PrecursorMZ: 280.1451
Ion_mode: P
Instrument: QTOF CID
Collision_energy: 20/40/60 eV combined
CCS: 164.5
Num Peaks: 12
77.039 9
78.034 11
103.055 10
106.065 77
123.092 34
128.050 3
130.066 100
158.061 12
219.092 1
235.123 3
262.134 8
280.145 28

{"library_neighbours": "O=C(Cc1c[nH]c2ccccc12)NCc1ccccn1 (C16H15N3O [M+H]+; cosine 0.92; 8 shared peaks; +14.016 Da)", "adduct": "[M+H]+", "formula": "C17H17N3O", "precursor_ion": "C17H18N3O+", "fragments": "130.066 C9H8N+; 123.092 C7H11N2+; 106.065 C7H8N+", "smiles": "CC(NC(=O)Cc1c[nH]c2ccccc12)c1ccccn1"}
